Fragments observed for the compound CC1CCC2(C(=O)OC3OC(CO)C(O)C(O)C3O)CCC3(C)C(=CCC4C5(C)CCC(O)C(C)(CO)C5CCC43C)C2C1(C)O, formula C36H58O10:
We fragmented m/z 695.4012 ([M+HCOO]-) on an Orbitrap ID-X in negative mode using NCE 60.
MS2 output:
moz = np.array([437.3047,469.3312,487.3424])
height = np.array([1.000,0.989,0.589])
ion = ["C29H41O3-","C30H45O4-","C30H47O5-"]
